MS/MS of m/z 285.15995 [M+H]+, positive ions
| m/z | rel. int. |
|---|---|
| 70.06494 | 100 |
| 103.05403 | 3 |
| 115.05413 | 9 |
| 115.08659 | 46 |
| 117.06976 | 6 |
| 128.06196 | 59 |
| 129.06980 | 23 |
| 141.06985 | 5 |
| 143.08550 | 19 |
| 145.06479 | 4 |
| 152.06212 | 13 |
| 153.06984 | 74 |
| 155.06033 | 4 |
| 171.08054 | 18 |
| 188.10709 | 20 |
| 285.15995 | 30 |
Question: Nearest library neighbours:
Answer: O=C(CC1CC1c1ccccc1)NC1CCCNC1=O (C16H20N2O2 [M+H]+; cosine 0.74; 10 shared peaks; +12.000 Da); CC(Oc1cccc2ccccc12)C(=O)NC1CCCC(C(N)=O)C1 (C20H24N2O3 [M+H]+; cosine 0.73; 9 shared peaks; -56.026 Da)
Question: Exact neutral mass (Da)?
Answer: 284.1525
Question: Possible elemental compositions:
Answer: C17H20N2O2 (+0.7 ppm), C7H18F2N8O2 (+2.1 ppm), C9H24N4O4S (+3.0 ppm), C12H21ClN6 (+3.7 ppm); 11 CHNOPSFCl formulas within 5 ppm
Question: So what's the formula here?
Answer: C17H20N2O2
Question: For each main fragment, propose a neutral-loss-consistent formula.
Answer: 153.06984 C12H9+, 129.06980 C10H9+, 128.06196 C10H8+, 115.08659 C5H11N2O+, 70.06494 C4H8N+
Question: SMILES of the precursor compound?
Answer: C#CCOC1Cc2ccccc2C1NC(=O)C1CCCN1
Question: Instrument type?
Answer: Orbitrap ID-X
Question: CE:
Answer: merged NCE 20/30/60
